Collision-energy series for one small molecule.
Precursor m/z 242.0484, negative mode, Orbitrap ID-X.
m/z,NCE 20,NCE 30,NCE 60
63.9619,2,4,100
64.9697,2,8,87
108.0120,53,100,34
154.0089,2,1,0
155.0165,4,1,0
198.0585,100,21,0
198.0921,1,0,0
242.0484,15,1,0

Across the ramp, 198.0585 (C9H12NO2S-) is the base peak at the low end and 63.9619 (O2S-) at the high end.
Q: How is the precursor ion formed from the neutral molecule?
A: [M-H]-
Q: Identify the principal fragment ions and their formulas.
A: 198.0585 C9H12NO2S-; 108.0120 C2H6NO2S-; 64.9697 HO2S-; 63.9619 O2S-
Q: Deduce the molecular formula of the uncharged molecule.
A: C10H13NO4S
Q: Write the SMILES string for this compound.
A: Cc1ccc(S(=O)(=O)N(C)C)cc1C(=O)O
